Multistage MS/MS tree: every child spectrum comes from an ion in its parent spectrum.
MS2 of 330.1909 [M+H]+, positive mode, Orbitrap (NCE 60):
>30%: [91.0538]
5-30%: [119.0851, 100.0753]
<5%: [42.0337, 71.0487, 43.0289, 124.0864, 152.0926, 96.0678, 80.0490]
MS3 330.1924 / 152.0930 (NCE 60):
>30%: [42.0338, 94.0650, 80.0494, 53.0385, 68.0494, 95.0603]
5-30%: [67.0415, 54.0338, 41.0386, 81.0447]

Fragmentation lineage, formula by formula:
C17H24N5O2+, minus C11H14O2 gives C6H10N5+
Predicted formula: C17H23N5O2
2D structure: CCC(CC(=O)N1CCC(O)(c2nn[nH]n2)CC1)c1ccccc1
